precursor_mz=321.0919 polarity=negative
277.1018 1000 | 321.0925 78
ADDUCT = [M-H]-
FORMULA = C15H18N2O4S
FRAGMENTS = 277.1018 C14H17N2O2S-
SMILES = C(=O)(O)CC1CCCCN1S(=O)(=O)c1cccc(CC#N)c1
INSTRUMENT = Bruker timsTOF Pro 2
COLLISION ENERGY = 20 eV
CCS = 168.9
